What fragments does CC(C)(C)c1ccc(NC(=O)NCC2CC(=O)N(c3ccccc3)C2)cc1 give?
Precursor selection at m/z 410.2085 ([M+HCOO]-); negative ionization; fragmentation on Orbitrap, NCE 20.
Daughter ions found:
**abundant** 364.2030 [C22H26N3O2-], 189.1035 [C11H13N2O-], 44.9981
**less abundant** 215.0828 [C12H11N2O2-], 148.1135 [C10H14N-]
**low abundance** 41.9985 [CNO-]
